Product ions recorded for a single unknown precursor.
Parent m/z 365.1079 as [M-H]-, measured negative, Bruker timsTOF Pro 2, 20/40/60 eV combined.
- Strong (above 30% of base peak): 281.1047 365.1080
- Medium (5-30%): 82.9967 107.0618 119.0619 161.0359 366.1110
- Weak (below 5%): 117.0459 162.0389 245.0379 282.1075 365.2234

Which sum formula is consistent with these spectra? C19H18N4O2S
Predicted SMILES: O=C(Nc1cccc(C(=O)N2CCCC2c2ncc[nH]2)c1)c1cccs1
